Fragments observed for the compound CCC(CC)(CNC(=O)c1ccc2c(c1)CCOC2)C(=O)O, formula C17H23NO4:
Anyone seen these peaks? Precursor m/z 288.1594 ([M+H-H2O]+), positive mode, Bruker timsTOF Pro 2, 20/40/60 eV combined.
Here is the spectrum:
# m/z (Th);norm. int. %;assignment
161.0605;100;C10H9O2+
260.1649;23;C16H22NO2+
103.0546;23;C8H7+
133.0653;17;C9H9O+
105.0696;8;C8H9+
77.0387;8;C6H5+
288.1606;5;C17H22NO3+
79.0545;4;C6H7+
CCS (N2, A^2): 170.9
